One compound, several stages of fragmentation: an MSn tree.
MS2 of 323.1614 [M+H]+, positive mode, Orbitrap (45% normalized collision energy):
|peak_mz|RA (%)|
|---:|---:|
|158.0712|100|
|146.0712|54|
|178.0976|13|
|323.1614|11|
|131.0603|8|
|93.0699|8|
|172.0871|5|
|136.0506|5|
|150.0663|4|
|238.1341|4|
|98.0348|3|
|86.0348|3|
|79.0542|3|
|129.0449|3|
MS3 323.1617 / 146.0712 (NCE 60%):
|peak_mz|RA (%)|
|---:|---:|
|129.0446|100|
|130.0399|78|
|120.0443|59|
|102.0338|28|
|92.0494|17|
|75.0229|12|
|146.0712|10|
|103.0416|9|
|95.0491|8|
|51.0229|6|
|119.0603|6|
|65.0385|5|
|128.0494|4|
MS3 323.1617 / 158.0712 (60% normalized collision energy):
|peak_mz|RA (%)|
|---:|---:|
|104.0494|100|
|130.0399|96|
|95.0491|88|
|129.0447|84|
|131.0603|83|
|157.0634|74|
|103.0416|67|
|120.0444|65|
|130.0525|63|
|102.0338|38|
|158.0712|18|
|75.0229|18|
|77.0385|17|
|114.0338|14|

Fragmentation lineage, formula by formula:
C17H19N6O+, minus C9H11N3O gives C8H8N3+
C17H19N6O+, minus C8H11N3O gives C9H8N3+
formula	C17H18N6O
smiles	O=c1[nH]nc(C2C(C3CC3)CCN2c2ncnc3ccccc23)[nH]1
